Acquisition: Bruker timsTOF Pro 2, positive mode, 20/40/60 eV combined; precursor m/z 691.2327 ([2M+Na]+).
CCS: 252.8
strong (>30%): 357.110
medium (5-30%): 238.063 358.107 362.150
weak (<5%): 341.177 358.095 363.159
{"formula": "C14H18N6O2S", "precursor_ion": "C28H36N12NaO4S2+"}
